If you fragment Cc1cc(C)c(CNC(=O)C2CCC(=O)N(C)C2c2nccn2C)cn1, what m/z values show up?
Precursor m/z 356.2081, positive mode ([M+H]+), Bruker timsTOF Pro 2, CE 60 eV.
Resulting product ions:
high (above 30% of base peak): 120.080, 121.077, 133.077, 135.093, 163.088 | mid (5-30%): 77.039, 83.061, 91.055, 93.071, 95.061, 112.076, 161.072
